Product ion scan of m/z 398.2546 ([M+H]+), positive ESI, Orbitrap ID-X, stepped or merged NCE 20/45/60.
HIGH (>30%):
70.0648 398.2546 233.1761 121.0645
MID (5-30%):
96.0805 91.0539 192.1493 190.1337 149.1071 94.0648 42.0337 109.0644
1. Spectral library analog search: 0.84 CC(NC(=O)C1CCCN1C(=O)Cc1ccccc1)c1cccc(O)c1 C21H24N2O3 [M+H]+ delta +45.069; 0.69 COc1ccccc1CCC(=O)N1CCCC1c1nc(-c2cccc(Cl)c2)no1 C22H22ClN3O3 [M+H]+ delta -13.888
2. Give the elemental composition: C22H31N5O2
3. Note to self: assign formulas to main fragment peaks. 233.1761 C13H21N4+; 121.0645 C8H9O+; 96.0805 C6H10N+; 91.0539 C7H7+; 70.0648 C4H8N+
4. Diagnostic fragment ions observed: 91.0539 = benzyl/tropylium
5. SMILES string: COc1ccccc1CNC(=O)CN1CCC(c2nc(C)n3c2CNCC3)CC1
